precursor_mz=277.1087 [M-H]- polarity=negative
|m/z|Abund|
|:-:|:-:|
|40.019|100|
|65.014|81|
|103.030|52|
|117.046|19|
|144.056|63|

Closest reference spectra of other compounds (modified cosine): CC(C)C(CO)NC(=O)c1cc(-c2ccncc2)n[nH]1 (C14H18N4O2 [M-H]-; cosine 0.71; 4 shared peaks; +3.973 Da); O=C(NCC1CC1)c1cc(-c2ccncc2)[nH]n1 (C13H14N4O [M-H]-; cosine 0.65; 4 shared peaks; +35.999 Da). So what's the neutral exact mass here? 278.1168. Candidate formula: C16H14N4O. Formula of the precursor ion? C16H13N4O-. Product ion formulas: 144.056 C8H6N3-, 65.014 C3HN2-, 40.019 C2H2N-. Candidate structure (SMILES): O=C(NCc1ccccc1)c1cc(-c2ccncc2)n[nH]1. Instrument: Orbitrap ID-X. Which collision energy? NCE 60%.
